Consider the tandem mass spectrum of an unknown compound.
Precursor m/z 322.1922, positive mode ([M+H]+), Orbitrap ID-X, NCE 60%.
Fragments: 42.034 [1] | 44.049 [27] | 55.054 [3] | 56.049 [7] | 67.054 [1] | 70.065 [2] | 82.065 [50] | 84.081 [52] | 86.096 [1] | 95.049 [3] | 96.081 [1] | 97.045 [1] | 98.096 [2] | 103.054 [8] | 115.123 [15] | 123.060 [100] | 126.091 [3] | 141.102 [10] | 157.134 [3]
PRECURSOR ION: C17H25FN3O2+
FORMULA: C17H24FN3O2
GROUPS: amide, urea, benzene ring, pyrrolidine, aryl fluoride
SMILES: CC(=O)N1CCC(CN(C)C(=O)NCc2ccc(F)c(C)c2)C1
